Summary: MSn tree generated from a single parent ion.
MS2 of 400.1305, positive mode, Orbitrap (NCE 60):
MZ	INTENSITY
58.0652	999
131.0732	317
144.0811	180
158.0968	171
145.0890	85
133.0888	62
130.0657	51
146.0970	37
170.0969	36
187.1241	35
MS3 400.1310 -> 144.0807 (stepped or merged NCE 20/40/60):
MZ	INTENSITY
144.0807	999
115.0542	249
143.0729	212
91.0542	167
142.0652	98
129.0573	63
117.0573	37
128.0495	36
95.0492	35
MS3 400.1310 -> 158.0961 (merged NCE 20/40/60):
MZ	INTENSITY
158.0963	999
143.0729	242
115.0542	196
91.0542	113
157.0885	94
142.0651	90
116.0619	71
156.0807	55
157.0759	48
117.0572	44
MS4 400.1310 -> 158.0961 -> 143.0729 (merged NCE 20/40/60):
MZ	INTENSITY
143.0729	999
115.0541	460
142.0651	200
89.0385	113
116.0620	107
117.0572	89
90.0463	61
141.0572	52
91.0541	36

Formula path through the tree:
C18H21F3N3O2S+ -(C8H11F3N2O2S)-> C10H10N+
C18H21F3N3O2S+ -(C7H9F3N2O2S)-> C11H12N+ -(CH3)-> C10H9N+
1. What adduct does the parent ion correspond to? [M+H]+
2. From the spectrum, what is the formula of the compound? C18H20F3N3O2S
3. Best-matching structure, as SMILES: Cc1ccc2c(c1)C1CN(C)CCC1N2S(=O)(=O)c1c[nH]c(C(F)(F)F)c1
